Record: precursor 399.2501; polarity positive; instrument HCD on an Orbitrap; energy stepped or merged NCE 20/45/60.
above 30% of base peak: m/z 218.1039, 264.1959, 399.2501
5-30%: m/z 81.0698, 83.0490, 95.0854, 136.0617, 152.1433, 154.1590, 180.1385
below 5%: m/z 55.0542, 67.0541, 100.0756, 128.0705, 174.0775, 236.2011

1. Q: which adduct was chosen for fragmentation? [M+H]+
2. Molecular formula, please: C21H30N6O2
3. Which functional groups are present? amide, aniline nitrogen, piperidine, imidazole, pyrimidine
4. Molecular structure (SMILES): Nc1ncnc2c1ncn2CC1CCC(C(=O)N2CCCC3(CCCCC3)C2)O1
